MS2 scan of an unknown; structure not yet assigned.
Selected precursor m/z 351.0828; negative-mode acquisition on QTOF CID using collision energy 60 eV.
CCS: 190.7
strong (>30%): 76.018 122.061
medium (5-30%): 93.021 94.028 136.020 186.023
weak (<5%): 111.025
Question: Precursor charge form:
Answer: [M-H]-
Question: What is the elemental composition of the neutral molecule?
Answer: C16H17FN2O4S
Question: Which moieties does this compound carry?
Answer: sulfonamide, benzene ring, pyridine, aryl fluoride
Question: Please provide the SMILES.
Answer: CCOc1ccc(S(=O)(=O)NC2CCOc3ccc(F)cc32)cn1
Question: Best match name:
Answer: 6-ethoxy-N-(6-fluoro-3,4-dihydro-2H-1-benzopyran-4-yl)pyridine-3-sulfonamide
